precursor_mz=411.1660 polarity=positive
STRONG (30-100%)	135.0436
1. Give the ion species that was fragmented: [M+H]+
2. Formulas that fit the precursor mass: C21H22N4O5 (-0.7 ppm), C11H28F2N6O4S2 (+1.4 ppm), C12H24F2N10S2 (-1.9 ppm), C15H27ClN4O7 (+4.6 ppm); 72 CHNOPSFCl formulas within 5 ppm
3. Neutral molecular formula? C21H22N4O5
4. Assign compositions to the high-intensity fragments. 135.0436 C8H7O2+
5. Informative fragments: 135.0436 = methylenedioxybenzyl or methoxybenzoyl
6. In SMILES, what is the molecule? CC(C)(C)NC(=O)Cn1c(=O)n(Cc2ccc3c(c2)OCO3)c(=O)c2ncccc21
7. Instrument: Orbitrap ID-X
8. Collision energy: 30% (normalized)
